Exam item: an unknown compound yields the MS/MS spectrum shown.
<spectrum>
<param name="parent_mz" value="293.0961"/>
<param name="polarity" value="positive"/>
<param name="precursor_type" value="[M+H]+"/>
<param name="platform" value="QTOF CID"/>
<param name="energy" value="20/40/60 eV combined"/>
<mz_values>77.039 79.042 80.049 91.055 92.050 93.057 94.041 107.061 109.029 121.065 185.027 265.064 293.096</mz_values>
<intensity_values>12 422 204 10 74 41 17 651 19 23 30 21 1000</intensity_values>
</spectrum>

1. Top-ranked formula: C14H16N2O3S
2. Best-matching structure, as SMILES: CCOc1ccc(S(=O)(=O)NCc2cccnc2)cc1
